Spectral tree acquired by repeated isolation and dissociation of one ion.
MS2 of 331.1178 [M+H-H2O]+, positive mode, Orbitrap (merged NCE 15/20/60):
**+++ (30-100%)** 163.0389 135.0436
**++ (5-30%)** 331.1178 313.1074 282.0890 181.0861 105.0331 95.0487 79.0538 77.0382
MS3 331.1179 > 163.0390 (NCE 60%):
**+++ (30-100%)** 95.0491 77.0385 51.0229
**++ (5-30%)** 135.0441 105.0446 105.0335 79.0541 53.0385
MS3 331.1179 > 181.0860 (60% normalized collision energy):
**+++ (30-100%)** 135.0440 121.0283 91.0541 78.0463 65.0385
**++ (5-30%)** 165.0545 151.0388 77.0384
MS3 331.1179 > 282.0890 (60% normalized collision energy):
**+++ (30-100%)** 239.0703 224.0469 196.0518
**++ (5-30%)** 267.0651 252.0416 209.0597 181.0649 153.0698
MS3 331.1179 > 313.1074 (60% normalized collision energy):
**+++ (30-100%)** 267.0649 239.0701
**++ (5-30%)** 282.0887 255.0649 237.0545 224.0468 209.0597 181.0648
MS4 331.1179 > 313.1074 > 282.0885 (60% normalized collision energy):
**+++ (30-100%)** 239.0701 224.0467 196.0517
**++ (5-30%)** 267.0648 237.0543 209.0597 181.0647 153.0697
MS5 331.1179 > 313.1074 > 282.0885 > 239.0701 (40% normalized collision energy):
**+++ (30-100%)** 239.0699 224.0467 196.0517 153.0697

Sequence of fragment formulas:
C18H19O6+ -(C9H12O3)-> C9H7O3+
C18H19O6+ -(C8H6O3)-> C10H13O3+
C18H19O6+ -(CH5O2)-> C17H14O4+
C18H19O6+ -(H2O)-> C18H17O5+ -(CH3O)-> C17H14O4+ -(C2H3O)-> C15H11O3+
Question: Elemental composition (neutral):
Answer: C18H20O7
Question: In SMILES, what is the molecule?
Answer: O1COc2cc(C(O)c3cc(OC)c(OC)c(OC)c3)c(CO)cc21
